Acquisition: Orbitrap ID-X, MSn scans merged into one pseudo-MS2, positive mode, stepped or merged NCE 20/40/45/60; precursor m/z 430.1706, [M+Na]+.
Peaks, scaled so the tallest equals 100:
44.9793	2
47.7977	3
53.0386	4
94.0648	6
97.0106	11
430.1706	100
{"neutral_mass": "407.1821", "candidate_formulas": "C11H22F5N9O2 (-0.7 ppm), C21H24F3N3O2 (-1.7 ppm), C23H28ClF2NO (-3.4 ppm), C27H22FN3 (+3.9 ppm), C13H31FN3O8P (-4.7 ppm); 58 CHNOPSFCl formulas within 5 ppm", "formula": "C21H24F3N3O2", "precursor_ion": "C21H24F3N3NaO2+", "smiles": "Cn1nc(CN(C(=O)c2ccc(OC(F)(F)F)cc2)C2CCCC2)cc1C1CC1"}
